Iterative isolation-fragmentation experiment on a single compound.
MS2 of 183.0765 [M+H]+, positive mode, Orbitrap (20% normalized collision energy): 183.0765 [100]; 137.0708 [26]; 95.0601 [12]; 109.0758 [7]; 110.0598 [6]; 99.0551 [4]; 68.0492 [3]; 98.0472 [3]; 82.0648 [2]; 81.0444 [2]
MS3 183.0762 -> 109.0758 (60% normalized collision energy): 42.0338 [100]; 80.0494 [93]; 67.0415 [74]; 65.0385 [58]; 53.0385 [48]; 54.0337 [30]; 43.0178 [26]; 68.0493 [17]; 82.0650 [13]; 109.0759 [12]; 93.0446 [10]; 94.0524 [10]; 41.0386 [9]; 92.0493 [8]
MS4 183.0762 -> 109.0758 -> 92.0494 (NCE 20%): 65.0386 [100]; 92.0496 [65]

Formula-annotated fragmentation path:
C8H11N2O3+ -(C2H2O3)-> C6H9N2+ -(H3N)-> C6H6N+
1. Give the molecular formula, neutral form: C8H10N2O3
2. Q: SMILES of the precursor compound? Cn1cc(OC2(C(=O)O)CC2)cn1
